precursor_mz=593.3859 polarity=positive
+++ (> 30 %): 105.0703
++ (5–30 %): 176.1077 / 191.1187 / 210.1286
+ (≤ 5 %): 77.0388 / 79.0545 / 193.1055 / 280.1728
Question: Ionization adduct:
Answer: [2M+H]+
Question: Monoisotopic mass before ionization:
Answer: 296.1889
Question: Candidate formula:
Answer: C19H24N2O
Question: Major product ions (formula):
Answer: 210.1286 C15H16N+, 191.1187 C11H15N2O+, 176.1077 C11H14NO+, 105.0703 C8H9+
Question: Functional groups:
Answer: amide, secondary amine, benzene ring
Question: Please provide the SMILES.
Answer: CCCC(=O)Nc1cccc(CNCc2ccc(C)cc2)c1
Question: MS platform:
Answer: Bruker timsTOF Pro 2
Question: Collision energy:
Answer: 60 eV
Question: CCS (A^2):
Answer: 242.3
